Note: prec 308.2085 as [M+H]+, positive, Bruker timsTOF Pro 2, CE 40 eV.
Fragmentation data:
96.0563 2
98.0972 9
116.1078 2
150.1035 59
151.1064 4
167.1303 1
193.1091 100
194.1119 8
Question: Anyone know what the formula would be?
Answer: C15H25N5O2
Question: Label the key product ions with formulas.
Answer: 193.1091 C9H13N4O+, 150.1035 C8H12N3+, 98.0972 C6H12N+
Question: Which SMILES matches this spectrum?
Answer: CC1(O)CCCN(C(=O)NCc2nnc3n2CCCCC3)C1
